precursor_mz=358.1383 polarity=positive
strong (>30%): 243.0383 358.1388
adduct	[M+H]+
candidate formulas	C11H24FN5O3S2 (+1.6 ppm), C16H18F3N3O3 (+2.8 ppm), C14H15N9O3 (+3.5 ppm), C16H21ClF5N (+7.7 ppm), C19H15N7O (-7.8 ppm); 75 CHNOPSFCl formulas within 10 ppm
formula	C16H18F3N3O3
rdbe	8
smiles	CN(CC1CCCO1)C(=O)c1ccc2c(c1)[nH]c(=O)n2CC(F)(F)F
name	N-methyl-2-oxo-N-[(oxolan-2-yl)methyl]-1-(2,2,2-trifluoroethyl)-2,3-dihydro-1H-1,3-benzodiazole-5-carboxamide
instrument	Bruker timsTOF Pro 2
collision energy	20 eV
ccs	182.4
